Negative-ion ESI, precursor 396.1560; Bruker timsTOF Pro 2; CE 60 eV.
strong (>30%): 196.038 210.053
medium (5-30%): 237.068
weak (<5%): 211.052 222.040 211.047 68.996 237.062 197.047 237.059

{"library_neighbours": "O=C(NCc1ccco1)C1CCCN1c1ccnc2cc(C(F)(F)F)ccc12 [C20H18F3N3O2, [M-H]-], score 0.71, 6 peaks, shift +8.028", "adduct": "[M+HCOO]-", "neutral_mass": "351.1558", "formula": "C18H20F3N3O", "smiles": "CCCNC(=O)C1CCCN1c1cc(C(F)(F)F)nc2ccccc12", "name": "N-propyl-1-[2-(trifluoromethyl)quinolin-4-yl]pyrrolidine-2-carboxamide"}
